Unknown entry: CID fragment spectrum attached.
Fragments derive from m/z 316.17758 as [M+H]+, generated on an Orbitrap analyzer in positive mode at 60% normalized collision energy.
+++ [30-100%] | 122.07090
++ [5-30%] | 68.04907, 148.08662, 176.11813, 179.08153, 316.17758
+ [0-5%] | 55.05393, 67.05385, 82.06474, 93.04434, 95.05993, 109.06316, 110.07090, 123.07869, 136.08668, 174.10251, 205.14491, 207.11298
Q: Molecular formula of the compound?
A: C16H21N5O2
Q: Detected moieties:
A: imide, urea, piperidine, pyrimidine
Q: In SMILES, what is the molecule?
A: c1c(C)ncnc1N1CCC(N2CC(=O)N(C3CC3)C2=O)CC1
